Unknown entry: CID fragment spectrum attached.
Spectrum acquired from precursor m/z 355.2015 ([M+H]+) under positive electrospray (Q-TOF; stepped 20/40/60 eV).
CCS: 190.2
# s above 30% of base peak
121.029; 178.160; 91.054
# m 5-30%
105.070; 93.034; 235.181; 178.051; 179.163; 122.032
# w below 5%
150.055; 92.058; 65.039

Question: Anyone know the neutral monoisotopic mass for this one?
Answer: 354.1943
Question: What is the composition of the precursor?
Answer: C21H27N2O3+
Question: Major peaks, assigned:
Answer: 235.181 C14H23N2O+; 178.160 C12H20N+; 178.051 C9H8NO3+; 150.055 C8H8NO2+; 121.029 C7H5O2+; 105.070 C8H9+; 93.034 C6H5O+; 91.054 C7H7+
Question: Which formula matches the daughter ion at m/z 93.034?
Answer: C6H5O+
Question: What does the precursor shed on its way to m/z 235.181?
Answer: C7H4O2
Question: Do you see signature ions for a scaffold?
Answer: 91.054 = benzyl/tropylium
Question: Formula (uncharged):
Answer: C21H26N2O3
Question: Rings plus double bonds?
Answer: 10
Question: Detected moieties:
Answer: amide, phenol, benzene ring
Question: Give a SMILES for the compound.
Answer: CC(C)C(CNC(=O)CNC(=O)c1ccc(O)cc1)Cc1ccccc1
Question: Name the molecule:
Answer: N-(2-benzyl-3-methylbutyl)-2-[(4-hydroxyphenyl)formamido]acetamide
